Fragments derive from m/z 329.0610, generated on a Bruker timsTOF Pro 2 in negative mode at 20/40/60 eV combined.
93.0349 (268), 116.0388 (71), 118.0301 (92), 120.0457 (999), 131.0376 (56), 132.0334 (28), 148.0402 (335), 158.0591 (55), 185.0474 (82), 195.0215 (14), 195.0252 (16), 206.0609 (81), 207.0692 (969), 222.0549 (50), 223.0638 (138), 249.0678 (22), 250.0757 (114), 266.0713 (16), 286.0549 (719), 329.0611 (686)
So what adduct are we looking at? [M-H]-. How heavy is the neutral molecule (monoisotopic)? 330.0674. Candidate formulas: C15H12FN4O2P (+0.3 ppm), C16H14N2O4S (+2.6 ppm), C8H10F4N6O4 (-5.1 ppm), C11H15ClN6O2S (+5.2 ppm), C9H15FN2O10 (-8.5 ppm); 95 CHNOPSFCl formulas within 10 ppm. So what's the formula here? C16H14N2O4S. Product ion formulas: 250.0757 C15H10N2O2-, 116.0388 C7H4N2-, 93.0349 C6H5O-. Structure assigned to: 3-{[3-(4-methanesulfonylphenyl)-1,2,4-oxadiazol-5-yl]methyl}phenol. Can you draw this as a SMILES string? CS(=O)(=O)c1ccc(-c2noc(Cc3cccc(O)c3)n2)cc1.
